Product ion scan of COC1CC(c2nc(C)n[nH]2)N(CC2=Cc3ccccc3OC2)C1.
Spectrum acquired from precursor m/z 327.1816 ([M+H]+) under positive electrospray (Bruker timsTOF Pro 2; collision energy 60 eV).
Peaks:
    m/z (Th)       I(rel)          ion
--------------------------------------
    149.0830            4      C7H9N4+
    145.0657           67      C10H9O+
    144.0577            4      C8H6N3+
    127.0552           14       C10H7+
    117.0706           56        C9H9+
    115.0549          100        C9H7+
     91.0552           47        C7H7+
